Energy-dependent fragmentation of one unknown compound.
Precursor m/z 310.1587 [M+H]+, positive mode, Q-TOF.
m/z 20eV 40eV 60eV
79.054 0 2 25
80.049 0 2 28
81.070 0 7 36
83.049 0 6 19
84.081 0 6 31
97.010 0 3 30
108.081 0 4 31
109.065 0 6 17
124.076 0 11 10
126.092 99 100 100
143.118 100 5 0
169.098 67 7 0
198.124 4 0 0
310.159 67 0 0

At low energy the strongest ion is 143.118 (C7H15N2O+), but at high energy 126.092 (C7H12NO+) outgrows it.
Provide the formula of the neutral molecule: C15H23N3O2S
Output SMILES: CC(CNC(=O)N1CCCC(CC(N)=O)C1)c1ccsc1
Exam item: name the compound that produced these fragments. 3-(carbamoylmethyl)-N-[2-(thiophen-3-yl)propyl]piperidine-1-carboxamide
